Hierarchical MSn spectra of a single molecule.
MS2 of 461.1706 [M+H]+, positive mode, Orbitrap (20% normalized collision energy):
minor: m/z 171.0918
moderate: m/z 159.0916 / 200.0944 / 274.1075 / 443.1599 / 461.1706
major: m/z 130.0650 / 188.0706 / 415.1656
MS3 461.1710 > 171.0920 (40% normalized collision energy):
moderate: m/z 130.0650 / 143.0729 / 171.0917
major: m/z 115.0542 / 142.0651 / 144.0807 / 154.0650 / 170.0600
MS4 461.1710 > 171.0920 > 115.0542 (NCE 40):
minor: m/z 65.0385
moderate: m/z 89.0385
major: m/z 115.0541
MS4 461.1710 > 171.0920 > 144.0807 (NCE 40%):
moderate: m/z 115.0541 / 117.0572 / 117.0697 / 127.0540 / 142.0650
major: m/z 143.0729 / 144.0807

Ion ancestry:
C26H25N2O6+ -(C15H14O6)-> C11H11N2+ -(C2H4N2)-> C9H7+
C26H25N2O6+ -(C15H14O6)-> C11H11N2+ -(CHN)-> C10H10N+
{"formula": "C26H24N2O6", "smiles": "C(Oc1ccc2c3c(c(=O)oc2c1C)CCC3)C(=O)NC(Cc1c[nH]c2ccccc12)C(=O)O", "name": "EiM07-17170"}
